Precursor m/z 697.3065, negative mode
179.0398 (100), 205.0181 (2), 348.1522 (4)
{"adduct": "[2M-H]-", "neutral_mass": "349.1572", "formula": "C16H23N5O2S", "fragments": "179.0398 C7H7N4S-", "rdbe": "8", "smiles": "O=C(NCc1nc(-c2cccs2)n[nH]1)NC(CO)C1CCCCC1", "instrument": "Bruker timsTOF Pro 2", "collision_energy": "60 eV", "ccs": "255.8"}
